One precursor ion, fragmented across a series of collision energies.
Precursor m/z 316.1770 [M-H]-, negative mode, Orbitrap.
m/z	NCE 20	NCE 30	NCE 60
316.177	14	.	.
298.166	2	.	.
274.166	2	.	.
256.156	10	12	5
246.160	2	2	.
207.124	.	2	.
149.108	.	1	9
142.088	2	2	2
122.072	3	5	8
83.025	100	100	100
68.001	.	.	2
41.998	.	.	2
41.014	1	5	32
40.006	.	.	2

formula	C16H23N5O2
smiles	Cc1nc(C(C)(C)NC(=O)c2cc(C3CCCCC3)[nH]n2)no1
name	3-cyclohexyl-N-[2-(5-methyl-1,2,4-oxadiazol-3-yl)propan-2-yl]-1H-pyrazole-5-carboxamide
